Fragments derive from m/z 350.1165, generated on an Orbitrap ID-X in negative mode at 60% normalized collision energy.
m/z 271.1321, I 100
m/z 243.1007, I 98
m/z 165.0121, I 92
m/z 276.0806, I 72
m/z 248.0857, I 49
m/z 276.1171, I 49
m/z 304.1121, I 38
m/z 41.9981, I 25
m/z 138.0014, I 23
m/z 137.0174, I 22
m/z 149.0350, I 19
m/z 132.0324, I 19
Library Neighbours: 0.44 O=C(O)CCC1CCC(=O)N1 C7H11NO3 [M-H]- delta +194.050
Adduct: [M+HCOO]-
Candidate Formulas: C8H16FN9OS (+0.1 ppm), C8H22ClFN5O2P (-0.2 ppm), C15H19N3O2S (-4.9 ppm), C11H20F4NO2P (+5.0 ppm); 19 CHNOPSFCl formulas within 5 ppm
Formula: C15H19N3O2S
Smiles: CCC1(CNC(=O)c2cnc3c(c2)NC(=O)CS3)CCC1
